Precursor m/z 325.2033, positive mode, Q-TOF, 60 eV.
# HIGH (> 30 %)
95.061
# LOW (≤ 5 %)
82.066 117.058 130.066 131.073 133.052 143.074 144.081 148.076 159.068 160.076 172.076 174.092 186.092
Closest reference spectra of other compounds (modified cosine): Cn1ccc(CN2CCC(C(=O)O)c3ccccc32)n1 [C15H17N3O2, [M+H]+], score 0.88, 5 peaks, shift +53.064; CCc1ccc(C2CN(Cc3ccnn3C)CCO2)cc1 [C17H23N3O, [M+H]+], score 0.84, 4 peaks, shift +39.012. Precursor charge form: [M+H]+. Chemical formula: C19H24N4O. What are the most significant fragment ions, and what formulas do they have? 160.076 C10H10NO+, 95.061 C5H7N2+. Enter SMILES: COc1ccc2[nH]cc(C3CCN(Cc4ccnn4C)CC3)c2c1. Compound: 5-methoxy-3-{1-[(1-methyl-1H-pyrazol-5-yl)methyl]piperidin-4-yl}-1H-indole.
